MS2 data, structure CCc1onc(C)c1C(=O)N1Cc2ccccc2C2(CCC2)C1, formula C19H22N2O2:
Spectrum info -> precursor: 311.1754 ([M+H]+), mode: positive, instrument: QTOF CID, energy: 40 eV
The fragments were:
mz,intensity
82.029,33
91.055,20
115.055,30
117.069,2
127.054,4
128.063,15
129.070,100
138.056,73
141.071,4
142.078,18
157.102,5
Ion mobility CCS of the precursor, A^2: 173.4
